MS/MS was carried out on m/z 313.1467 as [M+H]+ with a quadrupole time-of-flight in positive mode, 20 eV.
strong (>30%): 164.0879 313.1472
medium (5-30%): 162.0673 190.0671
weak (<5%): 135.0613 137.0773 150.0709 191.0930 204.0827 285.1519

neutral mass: 312.1386
precursor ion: C17H18FN4O+
fragments: 164.0879 C10H11FN+; 162.0673 C8H8N3O+
formula: C17H17FN4O
rdbe: 11
groups: tertiary amine; benzene ring; pyrazole; aryl fluoride
smiles: Cn1cc(-c2cc(CN3CCc4ccc(F)cc4C3)on2)cn1
